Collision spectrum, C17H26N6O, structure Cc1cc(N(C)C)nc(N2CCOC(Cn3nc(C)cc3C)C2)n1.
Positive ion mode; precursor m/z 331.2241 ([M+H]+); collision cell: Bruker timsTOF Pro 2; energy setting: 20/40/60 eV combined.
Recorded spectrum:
Dominant (> 30 %): 331.2261, 153.1032, 179.1301
Intermediate (5–30 %): 135.0916, 235.1563, 136.0884, 109.0766, 191.1300
Minor (≤ 5 %): 107.0607, 197.1404, 177.1141, 95.0606
CCS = 176.9
